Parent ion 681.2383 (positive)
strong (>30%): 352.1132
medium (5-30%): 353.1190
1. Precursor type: [2M+Na]+
2. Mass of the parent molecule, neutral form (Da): 329.1239
3. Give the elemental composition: C16H18F3NO3
4. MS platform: Bruker timsTOF Pro 2
5. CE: 20 eV
6. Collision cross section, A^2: 233.4
